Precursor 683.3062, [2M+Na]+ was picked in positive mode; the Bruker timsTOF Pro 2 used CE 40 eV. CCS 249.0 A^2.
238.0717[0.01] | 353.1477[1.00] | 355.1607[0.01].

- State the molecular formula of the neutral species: C18H22N2O4
- Determine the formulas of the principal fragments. 353.1477 C18H22N2NaO4+
- RDBE: 9
